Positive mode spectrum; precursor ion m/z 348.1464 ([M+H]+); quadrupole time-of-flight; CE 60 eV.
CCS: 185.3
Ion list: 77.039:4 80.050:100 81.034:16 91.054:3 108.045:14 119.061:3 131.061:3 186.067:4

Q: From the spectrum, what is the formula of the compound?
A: C19H17N5O2
Q: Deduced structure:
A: CCOc1cccc(Cn2cnc3c(cnn3-c3ccccc3)c2=O)n1
Q: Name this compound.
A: 5-[(6-ethoxypyridin-2-yl)methyl]-1-phenyl-1H,4H,5H-pyrazolo[3,4-d]pyrimidin-4-one
